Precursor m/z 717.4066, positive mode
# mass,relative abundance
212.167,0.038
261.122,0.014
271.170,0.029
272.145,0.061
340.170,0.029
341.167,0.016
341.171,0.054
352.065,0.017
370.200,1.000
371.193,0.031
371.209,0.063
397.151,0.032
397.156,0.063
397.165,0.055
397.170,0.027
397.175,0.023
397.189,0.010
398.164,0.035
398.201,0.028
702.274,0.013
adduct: [2M+Na]+
neutral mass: 347.2097
formula: C20H29NO4
fragments: 212.167 C12H22NO2+
groups: amide, alcohol, methoxy, benzene ring
smiles: O1CCN(C(=O)C(C)(C)C2CCC(O)CC2)Cc2ccc(OC)cc21
instrument: Bruker timsTOF Pro 2
collision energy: 20/40/60 eV combined
ccs: 255.0
